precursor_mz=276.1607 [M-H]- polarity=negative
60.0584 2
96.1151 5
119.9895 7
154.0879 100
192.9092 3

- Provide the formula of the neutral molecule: C16H23NO3
- Report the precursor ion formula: C16H22NO3-
- Formula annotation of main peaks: 154.0879 C8H12NO2-
- Detected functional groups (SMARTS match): carboxylic acid, amide, piperidine
- Translate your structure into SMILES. O=C(CC1=CCCCC1)N1CCC2(CC1)CC2C(=O)O
- State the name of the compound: 6-[2-(cyclohex-1-en-1-yl)acetyl]-6-azaspiro[2.5]octane-1-carboxylic acid
- MS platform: Bruker timsTOF Pro 2
- Energy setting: 40 eV
- CCS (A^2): 194.0
